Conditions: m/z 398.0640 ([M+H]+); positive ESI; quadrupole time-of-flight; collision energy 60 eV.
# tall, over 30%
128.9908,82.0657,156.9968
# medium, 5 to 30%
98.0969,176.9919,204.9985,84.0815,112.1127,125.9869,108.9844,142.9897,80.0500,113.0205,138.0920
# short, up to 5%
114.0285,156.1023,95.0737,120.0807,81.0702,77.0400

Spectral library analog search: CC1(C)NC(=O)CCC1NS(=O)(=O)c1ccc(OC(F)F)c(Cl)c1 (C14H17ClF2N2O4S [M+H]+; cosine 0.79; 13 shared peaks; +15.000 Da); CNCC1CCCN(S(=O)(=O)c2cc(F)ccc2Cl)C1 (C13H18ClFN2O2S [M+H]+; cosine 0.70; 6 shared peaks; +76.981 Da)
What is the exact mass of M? 397.0562
Formula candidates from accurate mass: C15H18ClF2NO5S (+1.2 ppm), C11H18Cl2N7O3P (-4.7 ppm), C14H13FN5O6P (-5.1 ppm), C18H12ClF4N3O (-9.5 ppm); 194 CHNOPSFCl formulas within 10 ppm
Formula: C15H18ClF2NO5S
Q: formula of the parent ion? C15H19ClF2NO5S+
Identify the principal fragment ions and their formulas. 176.9919 C7H4ClF2O+, 128.9908 C6H3ClF+, 112.1127 C7H14N+, 108.9844 C6H2Cl+, 98.0969 C6H12N+, 84.0815 C5H10N+, 82.0657 C5H8N+, 80.0500 C5H6N+
Informative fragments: 84.0815 = tetrahydropyridinium (piperidine type)
In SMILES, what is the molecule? O=C(O)CCC1CCN(S(=O)(=O)c2ccc(OC(F)F)c(Cl)c2)CC1
